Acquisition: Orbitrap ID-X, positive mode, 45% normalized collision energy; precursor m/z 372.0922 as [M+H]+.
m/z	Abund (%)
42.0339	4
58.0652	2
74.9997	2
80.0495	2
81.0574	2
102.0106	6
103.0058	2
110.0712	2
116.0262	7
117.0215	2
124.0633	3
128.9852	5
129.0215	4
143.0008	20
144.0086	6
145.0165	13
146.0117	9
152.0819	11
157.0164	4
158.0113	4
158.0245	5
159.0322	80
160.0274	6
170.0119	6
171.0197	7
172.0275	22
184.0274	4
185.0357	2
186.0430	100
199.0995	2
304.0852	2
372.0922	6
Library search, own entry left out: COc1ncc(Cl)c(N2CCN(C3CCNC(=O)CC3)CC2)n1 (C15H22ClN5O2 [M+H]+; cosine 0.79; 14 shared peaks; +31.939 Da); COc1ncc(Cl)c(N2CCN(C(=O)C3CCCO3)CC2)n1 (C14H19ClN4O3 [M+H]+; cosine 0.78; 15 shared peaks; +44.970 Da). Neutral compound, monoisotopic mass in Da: 371.0848. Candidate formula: C16H16ClF2N3O3. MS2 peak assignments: 186.0430 C7H9ClN3O+, 172.0275 C6H7ClN3O+, 143.0008 C5H4ClN2O+. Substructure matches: methoxy; benzene ring; morpholine; pyrimidine; aryl chloride. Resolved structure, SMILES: COc1ncc(Cl)c(N2CCOC(c3ccc(OC(F)F)cc3)C2)n1.
